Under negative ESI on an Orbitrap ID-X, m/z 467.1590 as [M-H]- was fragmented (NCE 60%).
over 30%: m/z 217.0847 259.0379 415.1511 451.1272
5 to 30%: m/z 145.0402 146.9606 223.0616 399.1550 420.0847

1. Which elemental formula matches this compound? C23H25ClN6O3
2. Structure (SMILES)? c1cccc(C(=O)NC)c1Nc1nc(Nc2ccc(N3CCOCC3)cc2OC)ncc1Cl
